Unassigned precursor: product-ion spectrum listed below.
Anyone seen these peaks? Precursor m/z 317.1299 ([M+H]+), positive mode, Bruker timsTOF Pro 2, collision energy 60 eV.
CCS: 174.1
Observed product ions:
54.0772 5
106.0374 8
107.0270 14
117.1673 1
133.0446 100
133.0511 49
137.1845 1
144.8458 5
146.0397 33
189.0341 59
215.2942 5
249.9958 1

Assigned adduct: [M+H]+. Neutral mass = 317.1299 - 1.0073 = 316.1226 Da.
formula_candidates=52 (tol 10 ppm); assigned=C17H17FN2O3; error=+1.0 ppm; rdbe=10
Which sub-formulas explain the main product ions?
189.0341 C11H6FO2+, loss of C6H12N2O
133.0511 C8H7NO+, loss of C9H11FNO2
133.0446 C9H6F+, loss of C8H12N2O3
Fragment-to-structure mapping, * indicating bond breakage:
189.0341 *C(=O)c1ccc(-c2ccc(F)cc2)o1
Top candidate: (3S)-4-[5-(4-fluorophenyl)furan-2-carbonyl]-3-methyl-1,4-diazepan-2-one, C17H17FN2O3, SMILES CC1C(=O)NCCCN1C(=O)c1ccc(-c2ccc(F)cc2)o1
